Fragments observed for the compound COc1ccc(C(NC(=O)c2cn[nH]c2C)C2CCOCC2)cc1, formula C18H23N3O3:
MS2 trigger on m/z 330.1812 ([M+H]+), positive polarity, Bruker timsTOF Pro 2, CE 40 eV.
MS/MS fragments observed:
above 30% of base peak: m/z 121.066, 159.081
5-30%: m/z 83.061, 97.065, 109.041, 144.058, 146.072, 158.074, 161.096, 172.089, 175.113, 187.112
